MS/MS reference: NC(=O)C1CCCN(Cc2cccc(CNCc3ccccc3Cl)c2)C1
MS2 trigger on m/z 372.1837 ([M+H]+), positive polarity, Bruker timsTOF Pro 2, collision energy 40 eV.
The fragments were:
# BIG PEAKS
105.070
# MID-SIZE PEAKS
79.055; 231.150
# SMALL PEAKS
77.040; 103.055; 186.128; 216.139; 244.089; 355.158
Ion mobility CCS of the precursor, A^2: 186.4
